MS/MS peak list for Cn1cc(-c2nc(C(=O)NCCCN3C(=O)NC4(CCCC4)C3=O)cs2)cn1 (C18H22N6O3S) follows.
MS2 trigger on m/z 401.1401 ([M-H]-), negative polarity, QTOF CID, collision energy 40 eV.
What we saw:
106.041 [18] C5H4N3-
153.067 [100] C7H9N2O2-
164.029 [86] C7H6N3S-
193.098 [7] C10H13N2O2-
236.104 [12] C11H14N3O3-
401.141 [35] C18H21N6O3S-
Collision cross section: 191.6
